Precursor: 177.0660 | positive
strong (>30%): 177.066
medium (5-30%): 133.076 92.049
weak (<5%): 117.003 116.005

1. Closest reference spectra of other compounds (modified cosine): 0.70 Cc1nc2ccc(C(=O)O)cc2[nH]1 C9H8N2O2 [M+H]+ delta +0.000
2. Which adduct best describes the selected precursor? [M+H]+
3. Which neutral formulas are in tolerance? C9H8N2O2 (+0.8 ppm)
4. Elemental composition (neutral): C9H8N2O2
5. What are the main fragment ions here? 133.076 C8H9N2+
6. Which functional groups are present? carboxylic acid, benzene ring, pyrazole
7. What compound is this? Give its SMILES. Cn1nc2ccccc2c1C(=O)O
8. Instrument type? Orbitrap ID-X
9. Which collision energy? NCE 20%
